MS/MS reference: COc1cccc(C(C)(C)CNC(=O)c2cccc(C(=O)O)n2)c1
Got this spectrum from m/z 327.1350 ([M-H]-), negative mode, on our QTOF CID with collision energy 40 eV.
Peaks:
large: 133.0659 [C9H9O-]	135.0817 [C9H11O-]
medium: 78.0355 [C5H4N-]	133.0406 [C7H5N2O-]	134.0484 [C7H6N2O-]	147.0815 [C10H11O-]	190.0874 [C11H12NO2-]	283.1457 [C17H19N2O2-]
small: 120.0587	174.0918 [C11H12NO-]
Collision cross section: 180.5
